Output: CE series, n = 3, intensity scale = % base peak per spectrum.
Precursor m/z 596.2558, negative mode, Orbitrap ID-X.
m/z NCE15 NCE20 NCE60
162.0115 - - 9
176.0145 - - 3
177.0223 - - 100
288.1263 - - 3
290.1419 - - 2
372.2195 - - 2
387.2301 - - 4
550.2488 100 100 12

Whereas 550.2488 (C31H38Cl2N5-) is the most intense fragment under gentle conditions, 177.0223 (C9H6ClN2-) prevails under harsh ones.
What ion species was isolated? [M+HCOO]-. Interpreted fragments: 550.2488 C31H38Cl2N5-, 177.0223 C9H6ClN2-. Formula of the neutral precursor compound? C31H39Cl2N5. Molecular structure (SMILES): CN(CCCCCCNc1ccnc2cc(Cl)ccc12)CCCCCCNc1ccnc2cc(Cl)ccc12.
